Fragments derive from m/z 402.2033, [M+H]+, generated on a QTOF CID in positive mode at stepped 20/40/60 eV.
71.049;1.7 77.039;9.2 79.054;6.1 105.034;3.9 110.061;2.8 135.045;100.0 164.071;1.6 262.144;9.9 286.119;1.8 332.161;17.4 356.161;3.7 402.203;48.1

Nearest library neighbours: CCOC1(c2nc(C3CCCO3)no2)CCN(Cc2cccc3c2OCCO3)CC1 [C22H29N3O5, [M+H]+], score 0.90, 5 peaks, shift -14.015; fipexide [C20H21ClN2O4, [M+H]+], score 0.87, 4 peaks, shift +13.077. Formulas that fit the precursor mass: C22H23N7O (-1.0 ppm), C21H27N3O5 (+2.4 ppm), C21H30ClF2NO2 (+6.8 ppm), C25H27N3S (+8.6 ppm), C17H28F5N3S (+9.0 ppm); 84 CHNOPSFCl formulas within 10 ppm. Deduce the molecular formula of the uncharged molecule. C21H27N3O5. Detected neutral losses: C2H6O (ethanol) to 356.161. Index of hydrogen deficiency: 10. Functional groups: tertiary amine; benzene ring; piperidine. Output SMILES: CCOC1(c2nc(C3CCCO3)no2)CCN(Cc2cccc3c2OCO3)CC1.
